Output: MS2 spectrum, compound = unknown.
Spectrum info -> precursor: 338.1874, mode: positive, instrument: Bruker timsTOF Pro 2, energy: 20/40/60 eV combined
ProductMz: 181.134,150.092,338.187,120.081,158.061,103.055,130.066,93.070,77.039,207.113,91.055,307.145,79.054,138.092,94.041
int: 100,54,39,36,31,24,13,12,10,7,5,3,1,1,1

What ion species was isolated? [M+H]+. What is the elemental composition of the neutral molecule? C20H23N3O2. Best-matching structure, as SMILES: COc1c(C)cnc(CN(C)C(=O)c2cc3ccc(C)cc3[nH]2)c1C.
